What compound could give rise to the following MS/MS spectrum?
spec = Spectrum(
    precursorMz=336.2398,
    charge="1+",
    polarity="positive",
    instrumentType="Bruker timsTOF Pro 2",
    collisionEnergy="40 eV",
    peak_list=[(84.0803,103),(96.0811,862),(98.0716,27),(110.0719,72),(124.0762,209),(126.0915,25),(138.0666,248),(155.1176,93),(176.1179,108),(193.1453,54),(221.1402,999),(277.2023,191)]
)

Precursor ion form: [M+H]+. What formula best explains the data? C17H29N5O2. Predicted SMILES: Cc1cc(NC(=O)CN2CCCCC2CC(N)=O)n(C(C)(C)C)n1.
